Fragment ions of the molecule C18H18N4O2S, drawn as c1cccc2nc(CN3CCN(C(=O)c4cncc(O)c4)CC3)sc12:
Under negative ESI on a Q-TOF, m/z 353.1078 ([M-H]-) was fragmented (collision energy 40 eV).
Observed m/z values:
mz,intensity,formula
353.109,52,C18H17N4O2S-
283.042,2,
218.094,30,C11H12N3O2-
204.078,100,C10H10N3O2-
175.033,23,C9H7N2S-
165.066,7,C8H9N2O2-
163.050,6,C8H7N2O2-
162.043,4,C8H6N2O2-
161.035,4,C8H5N2O2-
149.036,19,C7H5N2O2-
148.022,7,C8H6NS-
137.035,14,C6H5N2O2-
134.007,36,C7H4NS-
94.030,12,C5H4NO-
93.022,2,
CCS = 197.8
